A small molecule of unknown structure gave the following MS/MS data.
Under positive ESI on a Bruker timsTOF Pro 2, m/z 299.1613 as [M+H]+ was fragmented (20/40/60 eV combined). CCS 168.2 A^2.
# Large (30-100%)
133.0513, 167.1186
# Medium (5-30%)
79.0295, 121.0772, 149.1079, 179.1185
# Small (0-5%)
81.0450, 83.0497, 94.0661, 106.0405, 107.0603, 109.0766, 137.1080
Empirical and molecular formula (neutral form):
C15H18N6O
Structure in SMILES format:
CCn1cc(C2OCCC2CNc2nccnc2C#N)cn1
